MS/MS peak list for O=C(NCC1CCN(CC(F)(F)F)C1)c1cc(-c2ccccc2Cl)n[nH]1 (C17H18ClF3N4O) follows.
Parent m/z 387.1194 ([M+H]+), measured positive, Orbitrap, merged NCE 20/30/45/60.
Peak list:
387.1191  510, 223.0269  999,
218.0479  214, 207.0319  304,
205.0164  145, 166.0837  273,
164.0680  162, 150.0102  189
